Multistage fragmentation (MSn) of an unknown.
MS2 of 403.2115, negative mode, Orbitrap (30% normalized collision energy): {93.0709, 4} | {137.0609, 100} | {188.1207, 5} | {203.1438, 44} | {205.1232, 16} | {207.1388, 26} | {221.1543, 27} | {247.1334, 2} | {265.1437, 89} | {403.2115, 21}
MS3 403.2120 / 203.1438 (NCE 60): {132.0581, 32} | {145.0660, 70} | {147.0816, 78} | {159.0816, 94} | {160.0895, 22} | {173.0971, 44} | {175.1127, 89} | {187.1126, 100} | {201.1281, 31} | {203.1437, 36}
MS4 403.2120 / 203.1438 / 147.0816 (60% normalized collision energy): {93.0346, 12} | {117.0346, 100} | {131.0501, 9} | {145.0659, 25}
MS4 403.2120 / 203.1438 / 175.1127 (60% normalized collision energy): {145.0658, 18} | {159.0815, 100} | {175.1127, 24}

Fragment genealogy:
C23H31O6-, minus C9H12O5 gives C14H19O-, minus C4H8 gives C10H11O-
C23H31O6-, minus C9H12O5 gives C14H19O-, minus C2H4 gives C12H15O-
- Precursor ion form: [M-H]-
- Neutral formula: C23H32O6
- Chemical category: Fatty acid esters
- Compound: Ustusoic acid A
- Output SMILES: CC=CC=CC=CC(=O)OC1C=C(CO)C(O)(C(=O)O)C2(C)CCCC(C)(C)C12
